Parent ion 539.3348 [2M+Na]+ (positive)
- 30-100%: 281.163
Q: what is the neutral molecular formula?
C16H22N2O
MS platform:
Bruker timsTOF Pro 2
Energy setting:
40 eV
Collision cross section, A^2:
224.6
